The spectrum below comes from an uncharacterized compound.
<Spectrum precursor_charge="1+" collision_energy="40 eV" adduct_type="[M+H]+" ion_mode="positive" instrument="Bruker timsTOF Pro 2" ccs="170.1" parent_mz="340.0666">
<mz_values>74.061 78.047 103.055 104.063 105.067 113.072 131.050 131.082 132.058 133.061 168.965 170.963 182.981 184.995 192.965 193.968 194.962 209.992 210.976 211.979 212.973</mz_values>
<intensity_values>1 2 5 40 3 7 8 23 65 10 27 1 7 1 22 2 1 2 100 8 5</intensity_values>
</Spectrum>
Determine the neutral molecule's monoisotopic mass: 339.0582
Identify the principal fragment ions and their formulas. 210.976 C9H8BrO+; 168.965 C7H6Br+; 104.063 C8H8+
Suggest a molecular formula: C14H18BrN3O2
Predicted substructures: amide; urea; benzene ring; aryl bromide
Give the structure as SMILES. CCc1ccc(Br)cc1C(=O)N1CC(NC(=O)NC)C1
